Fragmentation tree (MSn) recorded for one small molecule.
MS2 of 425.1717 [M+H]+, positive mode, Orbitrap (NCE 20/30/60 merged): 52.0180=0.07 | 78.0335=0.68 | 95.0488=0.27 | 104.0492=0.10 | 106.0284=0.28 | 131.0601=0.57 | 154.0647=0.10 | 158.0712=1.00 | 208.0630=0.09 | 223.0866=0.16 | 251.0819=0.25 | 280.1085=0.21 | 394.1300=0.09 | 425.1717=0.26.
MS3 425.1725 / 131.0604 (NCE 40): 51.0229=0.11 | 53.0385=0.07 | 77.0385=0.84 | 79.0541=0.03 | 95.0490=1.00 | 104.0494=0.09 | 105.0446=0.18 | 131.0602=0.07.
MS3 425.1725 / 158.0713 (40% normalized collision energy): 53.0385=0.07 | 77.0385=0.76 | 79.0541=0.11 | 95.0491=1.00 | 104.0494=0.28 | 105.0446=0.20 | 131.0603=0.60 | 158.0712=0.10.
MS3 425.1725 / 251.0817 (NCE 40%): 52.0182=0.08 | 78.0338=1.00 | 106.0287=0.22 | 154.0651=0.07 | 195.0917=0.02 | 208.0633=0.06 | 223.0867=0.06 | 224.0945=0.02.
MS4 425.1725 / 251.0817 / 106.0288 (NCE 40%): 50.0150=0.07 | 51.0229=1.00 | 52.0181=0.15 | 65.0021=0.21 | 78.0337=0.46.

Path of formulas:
C24H21N6O2+, minus C15H13N3O2 gives C9H8N3+
C24H21N6O2+, minus C9H10N4 gives C15H11N2O2+
{"formula": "C24H20N6O2", "smiles": "Cc1ccc(-c2cc(C(=O)NCc3nncn3-c3ccccc3)c3c(C)noc3n2)cc1"}
